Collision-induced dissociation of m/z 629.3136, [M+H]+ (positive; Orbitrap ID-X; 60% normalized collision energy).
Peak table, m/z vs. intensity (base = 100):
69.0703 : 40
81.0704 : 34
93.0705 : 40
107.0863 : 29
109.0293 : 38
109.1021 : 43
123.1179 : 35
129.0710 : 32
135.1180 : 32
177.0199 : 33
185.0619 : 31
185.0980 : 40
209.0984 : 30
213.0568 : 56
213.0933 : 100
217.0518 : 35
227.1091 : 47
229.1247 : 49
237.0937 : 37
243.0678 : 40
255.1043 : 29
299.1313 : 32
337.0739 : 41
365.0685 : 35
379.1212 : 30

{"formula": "C38H44O8", "smiles": "C=C(C)C1CCC2(C)CC1c1c(O)c3c(c(CC=C(C)C)c1O2)OC12C(=CC4CC1C(C)(C)OC2(CC=C(C)C(=O)O)C4=O)C3=O", "name": "Gambogellic Acid"}
